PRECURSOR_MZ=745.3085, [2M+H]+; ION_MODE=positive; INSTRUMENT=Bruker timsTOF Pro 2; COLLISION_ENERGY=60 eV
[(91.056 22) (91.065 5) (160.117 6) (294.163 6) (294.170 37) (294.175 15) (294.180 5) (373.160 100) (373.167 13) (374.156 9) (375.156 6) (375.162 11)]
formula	C20H24N2O3S
rdbe	10
smiles	O=C(NC1CCN(Cc2ccccc2)C1)c1ccc(CS(C)(=O)=O)cc1
